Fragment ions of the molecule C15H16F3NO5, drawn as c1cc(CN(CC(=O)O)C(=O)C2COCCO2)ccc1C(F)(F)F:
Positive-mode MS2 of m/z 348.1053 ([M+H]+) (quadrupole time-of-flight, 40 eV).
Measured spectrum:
m/z 87.045 (I=0.13) m/z 109.046 (I=0.06) m/z 159.042 (I=1.00) m/z 188.069 (I=0.02).
